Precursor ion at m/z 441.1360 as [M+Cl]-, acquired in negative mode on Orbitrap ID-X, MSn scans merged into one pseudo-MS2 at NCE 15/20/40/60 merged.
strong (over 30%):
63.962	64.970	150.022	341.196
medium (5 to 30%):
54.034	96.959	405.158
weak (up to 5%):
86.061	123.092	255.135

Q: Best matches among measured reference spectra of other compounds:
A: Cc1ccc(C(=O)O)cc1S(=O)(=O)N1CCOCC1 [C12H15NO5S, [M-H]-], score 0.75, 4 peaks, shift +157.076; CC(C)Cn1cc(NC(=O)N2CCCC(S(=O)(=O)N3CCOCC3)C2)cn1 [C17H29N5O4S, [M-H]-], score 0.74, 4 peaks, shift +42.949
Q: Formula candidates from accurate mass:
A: C19H26N4O4S (-2.2 ppm), C18H34Cl2F2OS (-2.3 ppm), C14H29F2N2O7P (-3.6 ppm), C16H27ClF4N2O3 (+4.8 ppm); 71 CHNOPSFCl formulas within 5 ppm
Q: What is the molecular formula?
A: C19H26N4O4S
Q: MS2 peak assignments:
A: 405.158 C19H25N4O4S-, 64.970 HO2S-, 63.962 O2S-
Q: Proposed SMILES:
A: CCCc1cc(C(=O)Nc2ccc(CS(=O)(=O)N3CCOCC3)cc2)n(C)n1
